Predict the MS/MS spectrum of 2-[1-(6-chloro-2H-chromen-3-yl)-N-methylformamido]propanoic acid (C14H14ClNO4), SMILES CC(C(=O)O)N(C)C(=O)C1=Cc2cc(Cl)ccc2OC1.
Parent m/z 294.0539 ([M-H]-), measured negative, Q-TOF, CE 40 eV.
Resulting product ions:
140.0033 (999), 126.9957 (974), 165.0112 (460), 110.0603 (269), 199.0635 (138), 164.0044 (88), 220.0179 (87), 193.0407 (78), 235.0428 (53), 222.0717 (47), 91.0187 (44), 162.9966 (29), 232.0552 (25), 154.0514 (21)
CCS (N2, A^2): 170.6
